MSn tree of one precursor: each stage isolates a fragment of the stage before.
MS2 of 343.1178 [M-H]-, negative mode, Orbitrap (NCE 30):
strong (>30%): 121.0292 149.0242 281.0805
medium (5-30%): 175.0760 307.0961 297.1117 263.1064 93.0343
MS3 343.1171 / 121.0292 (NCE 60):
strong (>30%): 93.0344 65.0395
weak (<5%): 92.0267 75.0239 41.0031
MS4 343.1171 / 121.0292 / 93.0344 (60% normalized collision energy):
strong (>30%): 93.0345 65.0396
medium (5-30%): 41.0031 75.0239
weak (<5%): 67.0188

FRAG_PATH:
C19H19O6-, minus C12H14O4 gives C7H5O2-, minus CO gives C6H5O-
FORMULA	C19H20O6
SMILES	C1(C)CC(=O)C2=C(C1)CC(O)C1(O)C2C(=O)c2cccc(O)c2C1O
NAME	Elmycin A
